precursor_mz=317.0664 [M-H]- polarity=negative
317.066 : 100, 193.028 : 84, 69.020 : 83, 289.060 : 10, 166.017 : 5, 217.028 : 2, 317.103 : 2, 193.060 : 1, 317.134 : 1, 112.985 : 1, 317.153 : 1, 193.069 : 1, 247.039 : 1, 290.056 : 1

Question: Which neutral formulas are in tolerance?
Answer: C12H11ClN8O (-2.4 ppm), C9H11FN6O6 (+4.0 ppm), C13H14N6S2 (+4.8 ppm); 42 CHNOPSFCl formulas within 5 ppm
Question: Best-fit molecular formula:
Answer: C12H11ClN8O
Question: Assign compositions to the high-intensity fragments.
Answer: 193.028 C8H6ClN4-, 69.020 CHN4-
Question: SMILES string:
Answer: O=C(CCn1cnnn1)Nc1cc(Cl)ccc1-n1cncn1
Question: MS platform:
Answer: Orbitrap ID-X
Question: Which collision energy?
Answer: 20% (normalized)
